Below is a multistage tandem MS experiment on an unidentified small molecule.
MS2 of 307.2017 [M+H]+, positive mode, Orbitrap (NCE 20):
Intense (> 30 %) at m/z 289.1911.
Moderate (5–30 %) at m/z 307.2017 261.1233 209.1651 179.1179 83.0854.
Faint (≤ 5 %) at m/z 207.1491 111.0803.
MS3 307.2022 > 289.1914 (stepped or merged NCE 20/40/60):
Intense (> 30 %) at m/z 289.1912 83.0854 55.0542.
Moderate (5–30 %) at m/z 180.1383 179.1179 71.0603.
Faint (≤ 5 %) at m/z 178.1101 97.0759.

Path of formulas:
C17H27N2O3+ -(H2O)-> C17H25N2O2+
Question: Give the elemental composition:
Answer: C17H26N2O3
Question: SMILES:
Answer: O=C(C1CCCCC1)N1CCN(CC(O)c2ccco2)CC1
